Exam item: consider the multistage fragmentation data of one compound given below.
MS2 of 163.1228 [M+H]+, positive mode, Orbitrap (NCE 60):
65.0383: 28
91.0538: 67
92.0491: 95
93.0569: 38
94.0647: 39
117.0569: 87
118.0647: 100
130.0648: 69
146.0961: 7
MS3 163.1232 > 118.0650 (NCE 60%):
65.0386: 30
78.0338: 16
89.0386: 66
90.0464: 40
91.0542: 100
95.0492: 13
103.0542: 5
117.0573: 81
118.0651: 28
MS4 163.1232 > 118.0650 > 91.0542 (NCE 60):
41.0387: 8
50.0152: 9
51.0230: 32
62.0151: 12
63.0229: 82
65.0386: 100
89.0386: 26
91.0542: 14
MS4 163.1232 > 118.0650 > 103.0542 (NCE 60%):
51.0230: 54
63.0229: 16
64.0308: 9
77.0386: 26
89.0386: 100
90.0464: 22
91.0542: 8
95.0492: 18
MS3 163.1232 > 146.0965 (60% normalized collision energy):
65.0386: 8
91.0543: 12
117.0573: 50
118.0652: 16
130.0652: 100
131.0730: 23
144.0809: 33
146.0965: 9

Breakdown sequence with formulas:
C10H15N2+ -(C2H7N)-> C8H8N+ -(CHN)-> C7H7+
C10H15N2+ -(C2H7N)-> C8H8N+ -(HN)-> C8H7+
C10H15N2+ -(H3N)-> C10H12N+
formula: C10H14N2
class: Alkaloids and derivatives
smiles: c1cncc(C2CCCCN2)c1
main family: Solanaceae
